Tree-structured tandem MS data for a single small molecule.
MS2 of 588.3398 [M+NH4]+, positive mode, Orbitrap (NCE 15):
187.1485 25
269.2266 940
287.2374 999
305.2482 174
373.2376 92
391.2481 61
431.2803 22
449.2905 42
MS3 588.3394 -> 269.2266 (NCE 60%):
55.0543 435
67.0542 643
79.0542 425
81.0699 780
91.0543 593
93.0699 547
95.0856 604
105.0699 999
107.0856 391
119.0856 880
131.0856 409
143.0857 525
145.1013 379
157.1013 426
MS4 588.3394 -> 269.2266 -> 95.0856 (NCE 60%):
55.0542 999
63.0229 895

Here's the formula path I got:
C29H50NO11+ -(C9H21NO11)-> C20H29+ -(C13H18)-> C7H11+
formula	C29H46O11
class	Lipids and lipid-like molecules > Prenol lipids > Terpene glycosides
smiles	C(C)(=CCOC(=O)CC(=O)O)CCC1C(=C)C(OC2OC(CO)C(O)C(O)C2O)CC2C(C)(C)C(O)CCC12C
